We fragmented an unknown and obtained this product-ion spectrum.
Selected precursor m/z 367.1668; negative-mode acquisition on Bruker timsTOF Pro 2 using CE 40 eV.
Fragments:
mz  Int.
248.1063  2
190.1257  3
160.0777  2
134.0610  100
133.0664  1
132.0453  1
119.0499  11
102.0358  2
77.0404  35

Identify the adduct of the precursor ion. [M-H]-. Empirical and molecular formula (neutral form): C21H24N2O4. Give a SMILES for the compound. CN(CC1OCCN(C)C1c1ccccc1)C(=O)c1cccc(C(=O)O)c1.
